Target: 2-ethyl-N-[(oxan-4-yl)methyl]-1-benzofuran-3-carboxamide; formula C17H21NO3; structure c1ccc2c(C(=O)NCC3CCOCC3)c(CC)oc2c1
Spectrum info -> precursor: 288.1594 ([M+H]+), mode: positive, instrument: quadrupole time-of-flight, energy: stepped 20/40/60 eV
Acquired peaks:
173.060|100% <C11H9O2+> / 158.037|6% <C10H6O2+> / 145.065|4% <C10H9O+>
130.041|9% <C9H6O+> / 127.054|3% <C10H7+> / 117.070|9% <C9H9+>
115.054|12% <C9H7+> / 102.047|10% <C8H6+> / 91.054|5% <C7H7+>
Ion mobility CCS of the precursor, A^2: 169.4
